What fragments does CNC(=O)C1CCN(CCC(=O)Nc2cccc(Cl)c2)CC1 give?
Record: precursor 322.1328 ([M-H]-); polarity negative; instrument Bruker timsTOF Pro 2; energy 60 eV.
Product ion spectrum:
Strong [above 30% of base peak] | 126.012 [C6H5ClN-]	141.103 [C7H13N2O-]
Medium [5-30%] | 78.035 [C5H4N-]	90.035 [C6H4N-]	139.087 [C7H11N2O-]	166.005 [C8H5ClNO-]
Weak [below 5%] | 82.066 [C5H8N-]	131.037	138.090 [C8H12NO-]	144.047	180.019
